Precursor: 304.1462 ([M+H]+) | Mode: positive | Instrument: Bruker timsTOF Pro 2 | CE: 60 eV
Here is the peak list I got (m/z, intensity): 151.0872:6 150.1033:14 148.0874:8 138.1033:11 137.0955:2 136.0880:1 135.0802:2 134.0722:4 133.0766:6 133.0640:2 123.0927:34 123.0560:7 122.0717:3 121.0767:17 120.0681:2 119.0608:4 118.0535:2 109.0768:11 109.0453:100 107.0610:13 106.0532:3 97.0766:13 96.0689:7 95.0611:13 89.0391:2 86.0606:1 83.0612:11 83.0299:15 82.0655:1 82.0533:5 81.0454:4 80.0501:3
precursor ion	C16H19FN3O2+
fragments	148.0874 C8H10N3+; 109.0453 C7H6F+; 97.0766 C5H9N2+; 96.0689 C5H8N2+; 83.0612 C4H7N2+
diagnostic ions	109.0453 = fluorobenzyl
formula	C16H18FN3O2
smiles	Cn1ccnc1C1OCCC1NC(=O)Cc1ccc(F)cc1
